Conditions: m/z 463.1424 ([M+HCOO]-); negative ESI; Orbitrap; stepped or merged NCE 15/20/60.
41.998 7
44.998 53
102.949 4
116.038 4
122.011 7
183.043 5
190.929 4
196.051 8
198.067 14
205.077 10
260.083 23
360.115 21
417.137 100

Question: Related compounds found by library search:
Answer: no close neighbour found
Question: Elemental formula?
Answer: C23H19FN4O3
Question: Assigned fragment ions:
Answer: 417.137 C23H18FN4O3-, 360.115 C21H15FN3O2-, 198.067 C11H8N3O-
Question: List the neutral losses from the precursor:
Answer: CH2O2 (formic acid from the adduct) to 417.137
Question: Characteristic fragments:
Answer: 41.998 = cyanate
Question: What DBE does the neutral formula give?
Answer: 16
Question: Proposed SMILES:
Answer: C#CCNC(=O)c1cccc(-c2noc(C3CC(=O)N(C)C3c3ccc(F)cc3)n2)c1
